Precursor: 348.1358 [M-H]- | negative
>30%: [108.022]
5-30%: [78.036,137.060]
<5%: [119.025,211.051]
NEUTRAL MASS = 349.1426
FORMULA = C20H19N3O3
FRAGMENTS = 137.060 C8H9O2-, 78.036 C5H4N-
SMILES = CCOc1ccc(Oc2cc(CNC(=O)c3ccncc3)ccn2)cc1
INSTRUMENT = Bruker timsTOF Pro 2
COLLISION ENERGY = 60 eV
CCS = 190.7
